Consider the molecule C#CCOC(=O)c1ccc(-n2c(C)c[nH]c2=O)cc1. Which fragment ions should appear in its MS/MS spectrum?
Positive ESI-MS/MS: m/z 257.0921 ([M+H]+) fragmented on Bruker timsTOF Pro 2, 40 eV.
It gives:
m/z 104.0503, ab 35;
m/z 117.0578, ab 29;
m/z 118.0663, ab 33;
m/z 130.0658, ab 46;
m/z 145.0772, ab 100;
m/z 173.0720, ab 59;
m/z 174.0792, ab 79;
m/z 219.0765, ab 55
